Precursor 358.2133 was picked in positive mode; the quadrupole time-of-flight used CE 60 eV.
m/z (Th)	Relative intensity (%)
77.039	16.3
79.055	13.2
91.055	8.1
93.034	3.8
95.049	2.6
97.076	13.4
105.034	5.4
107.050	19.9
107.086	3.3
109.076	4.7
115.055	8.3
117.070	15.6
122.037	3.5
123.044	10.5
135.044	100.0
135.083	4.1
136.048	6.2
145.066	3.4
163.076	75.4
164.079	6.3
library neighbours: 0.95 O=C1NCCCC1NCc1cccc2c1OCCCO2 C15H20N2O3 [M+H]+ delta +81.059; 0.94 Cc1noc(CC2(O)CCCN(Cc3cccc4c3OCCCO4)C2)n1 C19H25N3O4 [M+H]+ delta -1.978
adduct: [M+H]+
neutral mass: 357.2052
candidate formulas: C20H27N3O3 (+2.2 ppm), C12H31N5O5S (+4.0 ppm), C17H28F5NO (-8.6 ppm), C13H32N3O6P (+8.8 ppm); 41 CHNOPSFCl formulas within 10 ppm
formula: C20H27N3O3
fragments: 163.076 C10H11O2+; 135.044 C8H7O2+; 123.044 C7H7O2+; 117.070 C9H9+; 107.050 C7H7O+; 97.076 C5H9N2+; 79.055 C6H7+; 77.039 C6H5+
diagnostic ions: 91.055 = benzyl/tropylium, 77.039 = phenyl
smiles: COC1CC(c2nc(C)c(C)[nH]2)N(Cc2cccc3c2OCCCO3)C1
